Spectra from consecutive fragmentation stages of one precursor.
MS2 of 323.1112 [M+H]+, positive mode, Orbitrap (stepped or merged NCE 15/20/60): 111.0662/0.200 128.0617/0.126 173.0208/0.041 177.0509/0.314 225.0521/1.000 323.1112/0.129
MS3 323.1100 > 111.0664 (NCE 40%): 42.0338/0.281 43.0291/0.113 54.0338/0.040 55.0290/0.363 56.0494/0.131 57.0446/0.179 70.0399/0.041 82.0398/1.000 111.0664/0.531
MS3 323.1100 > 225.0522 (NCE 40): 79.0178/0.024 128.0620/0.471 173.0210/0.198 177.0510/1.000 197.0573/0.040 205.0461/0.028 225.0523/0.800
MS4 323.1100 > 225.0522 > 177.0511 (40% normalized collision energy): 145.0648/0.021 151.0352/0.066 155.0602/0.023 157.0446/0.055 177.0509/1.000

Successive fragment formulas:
C15H14F3N4O+ -(C11H7F3O)-> C4H7N4+
C15H14F3N4O+ -(C3H6N4)-> C12H8F3O+ -(CHFO)-> C11H7F2+
- State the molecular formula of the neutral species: C15H13F3N4O
- Annotation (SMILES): Cc1nc(NCc2ccc(-c3cccc(C(F)(F)F)c3)o2)n[nH]1
